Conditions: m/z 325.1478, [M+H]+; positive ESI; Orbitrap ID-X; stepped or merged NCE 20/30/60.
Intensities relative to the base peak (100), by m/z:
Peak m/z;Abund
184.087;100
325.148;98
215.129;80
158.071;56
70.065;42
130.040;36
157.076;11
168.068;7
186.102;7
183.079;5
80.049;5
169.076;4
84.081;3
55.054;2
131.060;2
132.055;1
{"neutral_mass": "324.1409", "diagnostic_ions": "84.081 = tetrahydropyridinium (piperidine type)", "formula": "C18H20N4S", "smiles": "N#Cc1ncccc1N1CCC(N2CCc3sccc3C2)CC1"}
